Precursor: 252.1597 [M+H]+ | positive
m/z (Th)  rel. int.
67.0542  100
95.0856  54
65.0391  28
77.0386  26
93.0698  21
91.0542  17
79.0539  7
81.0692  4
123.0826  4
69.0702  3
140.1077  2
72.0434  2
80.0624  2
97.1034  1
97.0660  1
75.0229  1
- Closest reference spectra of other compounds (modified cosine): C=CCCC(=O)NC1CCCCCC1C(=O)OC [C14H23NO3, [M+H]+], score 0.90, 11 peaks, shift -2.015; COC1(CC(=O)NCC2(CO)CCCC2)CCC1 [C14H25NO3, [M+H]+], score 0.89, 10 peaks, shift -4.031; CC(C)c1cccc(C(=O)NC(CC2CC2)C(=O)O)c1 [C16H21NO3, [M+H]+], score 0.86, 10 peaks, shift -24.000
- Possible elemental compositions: C14H21NO3 (+1.1 ppm), C7H21N7OS (-1.6 ppm), C11H22FNO4 (-3.4 ppm), C9H22ClN5O (+4.5 ppm), C12H18FN5 (-8.8 ppm); 8 CHNOPSFCl formulas within 10 ppm
- Anyone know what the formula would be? C14H21NO3
- Formula, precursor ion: C14H22NO3+
- Major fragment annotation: 95.0856 C7H11+, 93.0698 C7H9+, 77.0386 C6H5+, 67.0542 C5H7+, 65.0391 C5H5+
- Which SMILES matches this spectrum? O=C(NC1CCCCCC1C(=O)O)C1CC=CC1
- Instrument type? Bruker timsTOF Pro 2
- Which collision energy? 60 eV
- CCS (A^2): 154.5
